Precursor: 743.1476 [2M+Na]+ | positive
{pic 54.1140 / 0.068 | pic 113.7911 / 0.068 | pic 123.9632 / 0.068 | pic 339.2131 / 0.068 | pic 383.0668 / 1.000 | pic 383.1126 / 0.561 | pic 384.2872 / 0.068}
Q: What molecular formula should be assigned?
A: C17H14ClFN4O2
Q: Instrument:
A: Bruker timsTOF Pro 2
Q: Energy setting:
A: 20 eV
Q: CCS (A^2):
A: 263.0
